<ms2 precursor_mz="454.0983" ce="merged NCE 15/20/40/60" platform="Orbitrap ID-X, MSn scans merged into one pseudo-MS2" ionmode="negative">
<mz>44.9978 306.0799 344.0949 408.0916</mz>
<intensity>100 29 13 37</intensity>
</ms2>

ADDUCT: [M+HCOO]-
CANDIDATE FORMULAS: C18H18F2N3O4P (-0.5 ppm), C19H18ClF2N3O3 (-0.9 ppm), C13H21F5N3O2PS (-2.8 ppm); 99 CHNOPSFCl formulas within 5 ppm
FORMULA: C19H18ClF2N3O3
FRAGMENTS: 408.0916 C19H17ClF2N3O3-, 44.9978 CHO2-
NEUTRAL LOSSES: CH2O2 (formic acid from the adduct) to 408.0916
RDBE: 11
CLASS: Quinoline carboxylic acids
SMILES: NC1CN(c2c(F)cc3c(=O)c(C(=O)O)cn(C4CC4F)c3c2Cl)CC12CC2
NAME: Sitafloxacin
